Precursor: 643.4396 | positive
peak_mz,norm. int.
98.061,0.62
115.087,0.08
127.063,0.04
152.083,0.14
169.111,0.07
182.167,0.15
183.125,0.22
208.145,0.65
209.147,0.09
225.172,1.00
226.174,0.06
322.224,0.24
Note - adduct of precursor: [2M+H]+. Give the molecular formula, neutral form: C16H27N5O2. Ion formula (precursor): C32H55N10O4+. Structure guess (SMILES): CC(C)Cn1ncc(NC(=O)NC2CC(=O)N(C)C2)c1C(C)C. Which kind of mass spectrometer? Bruker timsTOF Pro 2. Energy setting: 60 eV. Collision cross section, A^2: 258.0.
